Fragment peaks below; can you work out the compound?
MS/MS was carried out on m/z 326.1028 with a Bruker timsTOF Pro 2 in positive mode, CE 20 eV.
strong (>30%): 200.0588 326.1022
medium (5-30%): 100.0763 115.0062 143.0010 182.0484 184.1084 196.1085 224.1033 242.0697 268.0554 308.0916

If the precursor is [M+H]+, then M = 326.1028 - 1.0073 = 325.0955 Da.
For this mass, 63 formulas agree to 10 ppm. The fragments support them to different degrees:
C11H15N7O3S -0.6 ppm, 97%
C13H16ClN5O3 +4.2 ppm, 97%
C12H16N5O4P +4.7 ppm, 97%
C11H12FN7O4 +6.3 ppm, 97%
Although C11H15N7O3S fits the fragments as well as C13H16ClN5O3 does, the formula is C13H16ClN5O3 (+4.2 ppm, RDBE 8).
My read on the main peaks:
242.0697 C10H13ClN3O2+, loss of C3H4N2O
224.1033 C10H14N3O3+, loss of C3H3ClN2
200.0588 C8H11ClN3O+, loss of C5H6N2O2
184.1084 C8H14N3O2+, loss of C5H3ClN2O
182.0484 C8H9ClN3+, loss of C5H8N2O3
143.0010 C5H4ClN2O+, loss of C8H13N3O2
115.0062 C4H4ClN2+, loss of C9H13N3O3
Interpreted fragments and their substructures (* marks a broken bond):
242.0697 *C1CN(C(=O)Cn2cc(Cl)cn2)CC(C)O1
224.1033 *CC(=O)N1CC(C)OC(c2nc(C)no2)C1
200.0588 *C(C)CN(*)C(=O)Cn1cc(Cl)cn1
184.1084 *N1CC(C)OC(c2nc(C)no2)C1
Spectrum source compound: c1(C2CN(C(=O)Cn3cc(Cl)cn3)CC(C)O2)nc(C)no1, C13H16ClN5O3.
